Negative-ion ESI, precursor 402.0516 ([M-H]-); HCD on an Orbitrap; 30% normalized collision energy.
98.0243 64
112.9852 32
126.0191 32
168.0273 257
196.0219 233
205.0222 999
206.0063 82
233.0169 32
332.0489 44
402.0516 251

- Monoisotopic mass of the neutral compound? 403.0603
- Formulas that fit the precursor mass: C11H19ClF5N3OS2 (+2.6 ppm), C10H16Cl2F5N5O2 (-3.1 ppm), C13H11F6N3O5 (-3.5 ppm), C14H15F5NO5P (-4.8 ppm); 114 CHNOPSFCl formulas within 5 ppm
- Composition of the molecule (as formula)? C13H11F6N3O5
- SMILES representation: CC(O)(CNC(=O)C(F)(F)F)C(=O)Nc1ccc([N+](=O)[O-])c(C(F)(F)F)c1
- Annotated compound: Topilutamide
